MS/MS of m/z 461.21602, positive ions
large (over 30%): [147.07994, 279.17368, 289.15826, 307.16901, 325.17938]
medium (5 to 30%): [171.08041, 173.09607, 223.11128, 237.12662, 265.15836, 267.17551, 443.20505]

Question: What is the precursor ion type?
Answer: [M+H]+
Question: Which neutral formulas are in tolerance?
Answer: C20H39Cl2FN2O2S (-1.3 ppm), C24H35F3OS2 (+1.3 ppm), C25H32O8 (-2.1 ppm), C21H29ClN8O2 (-3.2 ppm), C24H39Cl2O2P (+4.9 ppm); 92 CHNOPSFCl formulas within 5 ppm
Question: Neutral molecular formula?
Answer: C25H32O8
Question: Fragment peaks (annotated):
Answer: 443.20505 C25H31O7+; 325.17938 C21H25O3+; 307.16901 C21H23O2+; 289.15826 C21H21O+; 279.17368 C20H23O+; 265.15836 C19H21O+; 237.12662 C17H17O+; 147.07994 C10H11O+
Question: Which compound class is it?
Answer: Pregnane steroids
Question: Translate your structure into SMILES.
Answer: CC12C=CC(=O)C=C1CCC1C2C(O)CC2(C)C1CCC2(O)C(=O)COC(=O)CCC(=O)O
Question: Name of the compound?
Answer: Prednisolone hemisuccinate
Question: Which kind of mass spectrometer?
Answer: Orbitrap ID-X
Question: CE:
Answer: NCE 15%
